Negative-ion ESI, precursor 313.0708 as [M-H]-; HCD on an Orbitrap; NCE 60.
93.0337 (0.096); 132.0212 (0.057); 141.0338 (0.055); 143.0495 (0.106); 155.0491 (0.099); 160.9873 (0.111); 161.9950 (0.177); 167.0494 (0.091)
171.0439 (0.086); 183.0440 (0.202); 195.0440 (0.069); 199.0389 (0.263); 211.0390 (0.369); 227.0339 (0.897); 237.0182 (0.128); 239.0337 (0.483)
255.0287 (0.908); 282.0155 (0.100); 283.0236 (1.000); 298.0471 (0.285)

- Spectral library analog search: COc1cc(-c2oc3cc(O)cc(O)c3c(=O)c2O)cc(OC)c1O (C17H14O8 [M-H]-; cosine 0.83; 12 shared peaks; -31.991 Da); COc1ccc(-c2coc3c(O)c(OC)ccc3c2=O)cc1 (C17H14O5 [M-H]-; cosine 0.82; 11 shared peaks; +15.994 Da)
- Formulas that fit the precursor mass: C12H21Cl2FN2S (-1.8 ppm), C11H7FN10O (-2.4 ppm), C17H14O6 (-3.1 ppm), C11H19ClO8 (+3.9 ppm); 35 CHNOPSFCl formulas within 5 ppm
- Neutral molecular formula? C17H14O6
- Total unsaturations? 11
- Can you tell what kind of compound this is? Isoflavonoids
- Annotated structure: COc1ccc(-c2coc3cc(O)c(OC)c(O)c3c2=O)cc1
- Library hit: Irisolidone
- Known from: Pueraria montana, Iris tingitana, Wisteria brachybotrys, Iris pseudopumila and others
